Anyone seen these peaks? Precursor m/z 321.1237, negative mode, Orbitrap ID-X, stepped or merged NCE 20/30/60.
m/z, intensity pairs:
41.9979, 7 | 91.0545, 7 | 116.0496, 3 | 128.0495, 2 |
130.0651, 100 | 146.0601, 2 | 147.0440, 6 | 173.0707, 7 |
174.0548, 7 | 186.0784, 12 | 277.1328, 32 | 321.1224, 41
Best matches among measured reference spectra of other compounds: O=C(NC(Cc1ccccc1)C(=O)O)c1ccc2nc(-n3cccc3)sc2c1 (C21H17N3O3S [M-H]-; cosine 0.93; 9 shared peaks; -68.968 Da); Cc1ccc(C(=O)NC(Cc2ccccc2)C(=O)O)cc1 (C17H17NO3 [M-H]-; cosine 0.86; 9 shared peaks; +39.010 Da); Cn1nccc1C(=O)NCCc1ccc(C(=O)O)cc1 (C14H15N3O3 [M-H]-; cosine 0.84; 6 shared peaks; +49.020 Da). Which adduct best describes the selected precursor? [M-H]-. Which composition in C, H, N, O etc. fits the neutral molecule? C19H18N2O3. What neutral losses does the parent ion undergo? CO2 (carbon dioxide) to 277.1328. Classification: Organic acids and derivatives > Carboxylic acids and derivatives. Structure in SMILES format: Cn1c(C(=O)NC(Cc2ccccc2)C(=O)O)cc2ccccc21. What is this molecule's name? EiM08-36801.
